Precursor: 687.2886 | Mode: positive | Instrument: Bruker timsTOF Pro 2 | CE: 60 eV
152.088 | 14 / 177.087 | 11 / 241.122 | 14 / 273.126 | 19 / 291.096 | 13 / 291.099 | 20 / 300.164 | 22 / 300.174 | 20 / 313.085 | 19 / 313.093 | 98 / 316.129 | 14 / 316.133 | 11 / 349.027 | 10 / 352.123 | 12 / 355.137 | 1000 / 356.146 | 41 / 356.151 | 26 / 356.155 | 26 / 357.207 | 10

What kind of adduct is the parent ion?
[2M+Na]+
Q: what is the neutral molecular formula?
C16H20N4O4
Notes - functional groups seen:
amide, pyridine, morpholine
Annotated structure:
Cc1nnc(C2CN(C(=O)c3ccnc(OC(C)C)c3)CCO2)o1
